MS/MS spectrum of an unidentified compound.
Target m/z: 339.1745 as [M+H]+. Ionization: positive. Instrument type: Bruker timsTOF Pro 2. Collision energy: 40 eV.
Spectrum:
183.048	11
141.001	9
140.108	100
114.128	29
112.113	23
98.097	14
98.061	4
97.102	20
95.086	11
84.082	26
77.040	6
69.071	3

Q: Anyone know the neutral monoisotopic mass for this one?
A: 338.1664
Q: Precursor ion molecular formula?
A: C17H27N2O3S+
Q: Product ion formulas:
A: 140.108 C8H14NO+; 114.128 C7H16N+; 112.113 C7H14N+; 97.102 C7H13+; 84.082 C5H10N+
Q: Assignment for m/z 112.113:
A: C7H14N+
Q: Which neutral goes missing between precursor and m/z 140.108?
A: C9H13NO2S
Q: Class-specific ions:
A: 84.082 = tetrahydropyridinium (piperidine type); 77.040 = phenyl
Q: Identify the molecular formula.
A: C17H26N2O3S
Q: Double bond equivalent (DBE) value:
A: 6
Q: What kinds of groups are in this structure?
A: urea, benzene ring, piperidine
Q: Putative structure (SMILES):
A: CCC1CCCN(C(=O)NCCCS(=O)(=O)c2ccccc2)C1
